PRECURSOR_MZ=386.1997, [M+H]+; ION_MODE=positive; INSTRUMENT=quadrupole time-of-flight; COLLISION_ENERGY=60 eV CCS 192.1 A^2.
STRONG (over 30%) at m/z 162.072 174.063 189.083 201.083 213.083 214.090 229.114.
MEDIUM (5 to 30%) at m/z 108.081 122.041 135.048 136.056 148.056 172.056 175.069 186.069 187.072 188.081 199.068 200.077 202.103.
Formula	C20H24FN5O2
Fragments	229.114 C14H14FN2+, 214.090 C13H11FN2+, 213.083 C13H10FN2+, 202.103 C13H13FN+, 201.083 C12H10FN2+, 200.077 C12H9FN2+, 199.068 C12H8FN2+, 189.083 C11H10FN2+
Smiles	COCc1noc(CN2Cc3cnn(-c4ccccc4F)c3CC(C)(C)C2)n1
